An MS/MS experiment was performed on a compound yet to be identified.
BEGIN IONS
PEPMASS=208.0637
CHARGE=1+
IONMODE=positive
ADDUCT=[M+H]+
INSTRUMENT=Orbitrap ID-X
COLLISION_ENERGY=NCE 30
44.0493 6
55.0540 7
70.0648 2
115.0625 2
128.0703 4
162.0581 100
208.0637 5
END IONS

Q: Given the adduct [M+H]+, what is the neutral mass? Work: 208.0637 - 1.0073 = 207.0564 Da.
The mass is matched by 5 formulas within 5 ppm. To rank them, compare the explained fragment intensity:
C7H13NO4S -0.5 ppm, 100%
C6H11FN3O2P -4.2 ppm, 100%
C5H7F2N5O2 -1.7 ppm, 95%
C10H10ClN3 +0.5 ppm, 12%
Parsimony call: C7H13NO4S (-0.5 ppm, RDBE 2) beats C6H11FN3O2P, which covers the fragments equally but needs more heteroatom kinds.
Proposed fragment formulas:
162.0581 C6H12NO2S+, loss of formic acid (or H2O + CO) (CH2O2)
128.0703 C6H10NO2+, loss of CH4O2S
55.0540 C4H7+, loss of C3H7NO4S
44.0493 C2H6N+, loss of C5H8O4S
These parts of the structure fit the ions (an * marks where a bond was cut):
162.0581 *CN(C)C1CCS(=O)(=O)C1
This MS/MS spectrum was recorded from O=C(O)CN(C)C1CCS(=O)(=O)C1, which has the formula C7H13NO4S.
